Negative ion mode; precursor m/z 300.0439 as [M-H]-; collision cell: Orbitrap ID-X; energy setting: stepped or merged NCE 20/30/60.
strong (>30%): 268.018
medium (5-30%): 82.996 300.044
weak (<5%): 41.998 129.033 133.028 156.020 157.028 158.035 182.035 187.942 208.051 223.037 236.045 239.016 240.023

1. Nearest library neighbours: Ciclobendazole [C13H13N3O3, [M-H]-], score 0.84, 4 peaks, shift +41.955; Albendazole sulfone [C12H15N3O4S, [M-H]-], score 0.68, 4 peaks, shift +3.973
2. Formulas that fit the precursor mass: C9H18Cl2N3O2P (-0.6 ppm), C14H11N3O3S (-3.1 ppm), C7H13F5NO4P (+3.1 ppm), C9H14F2NO6P (-5.0 ppm); 26 CHNOPSFCl formulas within 5 ppm
3. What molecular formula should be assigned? C14H11N3O3S
4. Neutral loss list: CH4O (methanol) to 268.018
5. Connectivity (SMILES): n1c(NC(=O)OC)[nH]c2cc(C(=O)c3cccs3)ccc12
6. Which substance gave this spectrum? nocodazole
